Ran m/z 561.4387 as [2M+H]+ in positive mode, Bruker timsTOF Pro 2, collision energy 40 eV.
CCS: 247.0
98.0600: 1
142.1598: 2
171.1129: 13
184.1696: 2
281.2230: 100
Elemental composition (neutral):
C16H28N2O2
What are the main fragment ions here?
281.2230 C16H29N2O2+, 171.1129 C8H15N2O2+
Deduced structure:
CN(C(=O)CC1CCCC(=O)N1)C1CCC(C)(C)CC1
